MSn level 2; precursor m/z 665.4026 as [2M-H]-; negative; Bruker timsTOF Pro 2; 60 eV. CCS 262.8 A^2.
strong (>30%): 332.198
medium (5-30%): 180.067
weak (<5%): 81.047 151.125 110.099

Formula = C18H27N3O3
Smiles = CCC(CC)n1nc(C)cc1C(=O)NC1CC2CCC1(C(=O)O)C2
